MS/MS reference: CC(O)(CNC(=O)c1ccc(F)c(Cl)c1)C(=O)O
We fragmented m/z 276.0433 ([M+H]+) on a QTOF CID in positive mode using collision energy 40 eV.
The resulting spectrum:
Ion m/z: 108.9842, 128.9911, 156.9875
Height: 2, 45, 100
ion: C6H2Cl+, C6H3ClF+, -
CCS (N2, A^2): 158.0
